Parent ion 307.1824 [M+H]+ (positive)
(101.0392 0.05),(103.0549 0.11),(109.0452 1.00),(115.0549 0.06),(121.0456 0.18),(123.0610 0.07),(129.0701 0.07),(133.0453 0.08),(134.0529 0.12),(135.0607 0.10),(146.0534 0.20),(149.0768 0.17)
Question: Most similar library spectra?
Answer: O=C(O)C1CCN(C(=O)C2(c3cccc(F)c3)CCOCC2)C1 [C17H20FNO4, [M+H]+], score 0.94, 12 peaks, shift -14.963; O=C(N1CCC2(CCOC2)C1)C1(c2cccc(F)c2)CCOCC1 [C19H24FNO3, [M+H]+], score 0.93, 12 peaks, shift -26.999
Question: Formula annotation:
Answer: C17H23FN2O2
Question: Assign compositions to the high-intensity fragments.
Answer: 149.0768 C10H10F+, 146.0534 C10H7F+, 134.0529 C9H7F+, 121.0456 C8H6F+, 109.0452 C7H6F+
Question: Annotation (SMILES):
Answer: NCC1CCN(C(=O)C2(c3cccc(F)c3)CCOCC2)C1
Question: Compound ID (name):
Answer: 1-{1-[4-(3-fluorophenyl)oxane-4-carbonyl]pyrrolidin-3-yl}methanamine
Question: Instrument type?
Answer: Bruker timsTOF Pro 2
Question: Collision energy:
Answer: 60 eV
Question: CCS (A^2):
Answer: 168.8
